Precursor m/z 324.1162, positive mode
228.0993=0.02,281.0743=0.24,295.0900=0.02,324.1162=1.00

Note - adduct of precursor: [M+H]+
Which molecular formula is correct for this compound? C18H17N3OS
Major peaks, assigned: 281.0743 C16H13N2OS+
SMILES: CN1CCc2nc(SCC(=O)c3ccccc3)c(C#N)cc2C1
Instrument: Orbitrap ID-X
Collision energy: NCE 20%
